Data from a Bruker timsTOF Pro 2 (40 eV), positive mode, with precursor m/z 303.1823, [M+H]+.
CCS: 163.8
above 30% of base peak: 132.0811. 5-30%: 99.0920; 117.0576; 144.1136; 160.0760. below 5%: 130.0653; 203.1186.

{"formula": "C16H22N4O2", "smiles": "NC(=O)CN1CCN(C(=O)C2CCCc3cccnc32)CC1"}
